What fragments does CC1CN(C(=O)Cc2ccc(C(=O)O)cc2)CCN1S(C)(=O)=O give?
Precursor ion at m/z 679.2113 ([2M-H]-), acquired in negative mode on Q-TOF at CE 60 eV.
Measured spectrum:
'120.0125' '44' <C3H6NO2S->, '134.0285' '20' <C4H8NO2S->, '177.0689' '100' <C6H13N2O2S->, '177.0736' '40'
Collision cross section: 246.7
